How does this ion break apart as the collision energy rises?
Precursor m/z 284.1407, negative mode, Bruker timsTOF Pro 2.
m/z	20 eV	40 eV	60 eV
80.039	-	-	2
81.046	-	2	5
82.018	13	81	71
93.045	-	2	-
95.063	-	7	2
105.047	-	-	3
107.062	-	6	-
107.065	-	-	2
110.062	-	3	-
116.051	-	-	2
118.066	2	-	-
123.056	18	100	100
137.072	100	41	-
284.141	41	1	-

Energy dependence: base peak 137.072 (C7H9N2O-) at low CE -> 123.056 (C6H7N2O-) at high CE.
Adduct	[M-H]-
Fragments	137.072 C7H9N2O-, 123.056 C6H7N2O-
Formula	C16H19N3O2
Smiles	n1(CC(=O)NCc2ccccc2C)cnc(C)c(C)c1=O
